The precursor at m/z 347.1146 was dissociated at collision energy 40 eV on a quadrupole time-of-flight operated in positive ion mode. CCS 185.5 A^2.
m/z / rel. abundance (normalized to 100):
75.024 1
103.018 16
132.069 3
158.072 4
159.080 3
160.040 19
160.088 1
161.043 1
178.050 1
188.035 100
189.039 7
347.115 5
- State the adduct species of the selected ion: [M+H]+
- Best-fit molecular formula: C19H14N4O3
- Suggested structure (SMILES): CN1C(=O)c2ccc(C(=O)N3CCn4c3nc3ccccc34)cc2C1=O
